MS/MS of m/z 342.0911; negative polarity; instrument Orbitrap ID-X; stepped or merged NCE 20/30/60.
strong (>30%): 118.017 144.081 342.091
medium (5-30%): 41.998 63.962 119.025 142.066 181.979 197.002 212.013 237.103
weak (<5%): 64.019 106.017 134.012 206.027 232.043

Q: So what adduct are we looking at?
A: [M-H]-
Q: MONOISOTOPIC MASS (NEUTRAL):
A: 343.0991
Q: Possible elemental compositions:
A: C20H13F4N (-0.1 ppm), C17H17N3O3S (-2.0 ppm), C17H15ClFN5 (-4.7 ppm); 43 CHNOPSFCl formulas within 5 ppm
Q: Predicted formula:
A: C17H17N3O3S
Q: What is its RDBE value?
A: 11
Q: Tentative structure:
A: Cc1ccc2c(c1)CCC2NS(=O)(=O)c1cnc2onc(C)c2c1
